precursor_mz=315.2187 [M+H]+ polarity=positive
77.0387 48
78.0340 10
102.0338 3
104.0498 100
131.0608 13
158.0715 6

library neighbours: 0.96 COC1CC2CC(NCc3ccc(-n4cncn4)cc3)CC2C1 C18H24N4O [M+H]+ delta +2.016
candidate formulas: C18H26N4O (+2.4 ppm), C8H24F2N10O (+3.7 ppm), C12H28F2N4O3 (-4.8 ppm), C17H30O5 (+6.7 ppm); 13 CHNOPSFCl formulas within 10 ppm
formula: C18H26N4O
fragments: 158.0715 C9H8N3+, 104.0498 C7H6N+, 77.0387 C6H5+
diagnostic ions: 77.0387 = phenyl
smiles: COC(CNCc1ccc(-n2cncn2)cc1)C1CCCCC1
instrument: Bruker timsTOF Pro 2
collision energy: 60 eV
ccs: 186.9
